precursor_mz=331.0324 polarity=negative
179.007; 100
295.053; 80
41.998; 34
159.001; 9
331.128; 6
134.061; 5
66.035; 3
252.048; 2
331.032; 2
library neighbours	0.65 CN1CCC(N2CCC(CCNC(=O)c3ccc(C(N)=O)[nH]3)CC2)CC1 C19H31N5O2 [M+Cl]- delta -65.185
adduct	[M+Cl]-
candidate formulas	C9H12N8S2 (+1.2 ppm), C8H16F3O6P (-2.2 ppm), C8H14ClFN6OS (+2.6 ppm), C7H14FN6O2PS (+3.2 ppm), C10H11F3N2O5 (+3.4 ppm); 32 CHNOPSFCl formulas within 5 ppm
formula	C10H11F3N2O5
fragments	295.053 C10H10F3N2O5-; 41.998 CNO-
neutral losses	ClH (hydrogen chloride) to 295.053
diagnostic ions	41.998 = cyanate
class	Pyrimidine 2-deoxyribonucleosides
smiles	C1(O)CC(n2cc(C(F)(F)F)c(=O)[nH]c2=O)OC1CO
name	Trifluridine
instrument	Orbitrap ID-X
collision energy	NCE 15/20/60 merged
